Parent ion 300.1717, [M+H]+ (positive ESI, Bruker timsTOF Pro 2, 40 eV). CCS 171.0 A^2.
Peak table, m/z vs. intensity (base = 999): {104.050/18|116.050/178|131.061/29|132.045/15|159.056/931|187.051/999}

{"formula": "C17H21N3O2", "fragments": "187.051 C10H7N2O2+; 159.056 C9H7N2O+; 116.050 C8H6N+", "smiles": "c1(-n2cc[nH]c2=O)cccc(C(=O)N2CCCC(C)CC2)c1"}
